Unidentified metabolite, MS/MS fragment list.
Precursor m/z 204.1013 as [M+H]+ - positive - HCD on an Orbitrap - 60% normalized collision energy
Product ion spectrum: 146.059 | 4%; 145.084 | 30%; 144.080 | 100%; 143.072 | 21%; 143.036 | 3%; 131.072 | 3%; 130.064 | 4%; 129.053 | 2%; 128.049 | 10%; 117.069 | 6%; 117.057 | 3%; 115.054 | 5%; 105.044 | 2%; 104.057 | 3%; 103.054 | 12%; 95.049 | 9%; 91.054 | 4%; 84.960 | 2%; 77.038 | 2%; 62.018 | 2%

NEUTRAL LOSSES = C2H4O2 (acetic acid) to 144.080
FORMULA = C12H13NO2
SMILES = Cn1cc(CCC(=O)O)c2ccccc21
